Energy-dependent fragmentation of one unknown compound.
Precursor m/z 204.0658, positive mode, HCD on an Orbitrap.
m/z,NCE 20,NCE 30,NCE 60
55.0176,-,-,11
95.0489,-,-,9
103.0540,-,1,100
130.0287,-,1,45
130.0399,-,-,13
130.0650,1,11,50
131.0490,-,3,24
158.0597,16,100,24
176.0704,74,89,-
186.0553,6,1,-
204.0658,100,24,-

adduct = [M+H]+
fragments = 176.0704 C10H10NO2+, 158.0597 C10H8NO+, 130.0650 C9H8N+
formula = C11H9NO3
smiles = Cc1c(C(=O)O)[nH]c(=O)c2ccccc12
